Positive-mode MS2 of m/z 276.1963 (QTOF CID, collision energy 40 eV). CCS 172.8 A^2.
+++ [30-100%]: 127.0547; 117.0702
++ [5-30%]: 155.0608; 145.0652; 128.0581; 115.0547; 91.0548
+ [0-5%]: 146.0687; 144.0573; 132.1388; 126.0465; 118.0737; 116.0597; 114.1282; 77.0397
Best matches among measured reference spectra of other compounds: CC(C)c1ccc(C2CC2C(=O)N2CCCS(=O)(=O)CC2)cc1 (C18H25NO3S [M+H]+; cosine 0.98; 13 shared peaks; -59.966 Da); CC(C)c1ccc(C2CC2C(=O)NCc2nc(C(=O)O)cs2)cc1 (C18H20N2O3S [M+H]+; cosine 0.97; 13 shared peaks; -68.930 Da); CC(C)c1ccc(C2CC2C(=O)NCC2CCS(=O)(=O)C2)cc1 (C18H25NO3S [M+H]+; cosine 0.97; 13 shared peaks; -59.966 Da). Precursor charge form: [M+H]+. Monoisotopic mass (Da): 275.1885. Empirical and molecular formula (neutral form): C17H25NO2. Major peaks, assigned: 145.0652 C10H9O+; 127.0547 C10H7+; 117.0702 C9H9+; 115.0547 C9H7+; 91.0548 C7H7+. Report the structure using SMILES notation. CCC(CC)(CO)CNC(=O)C1CC1c1ccccc1. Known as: (1S,2S)-N-(2,2-diethyl-3-hydroxypropyl)-2-phenylcyclopropane-1-carboxamide.
